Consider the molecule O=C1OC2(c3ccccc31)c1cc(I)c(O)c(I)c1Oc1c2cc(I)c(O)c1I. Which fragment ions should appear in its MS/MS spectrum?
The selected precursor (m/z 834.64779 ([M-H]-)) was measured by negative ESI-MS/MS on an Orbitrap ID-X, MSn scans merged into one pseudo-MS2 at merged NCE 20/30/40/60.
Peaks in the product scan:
<pre>
"126.90473","100" I-
"227.04953","2"
"380.94031","6"
"381.94799","2"
"408.93527","4"
"507.84481","4"
"536.84774","18" C19H7I2O3-
"662.74422","7" C19H6I3O3-
"834.64742","3" C20H7I4O5-
</pre>
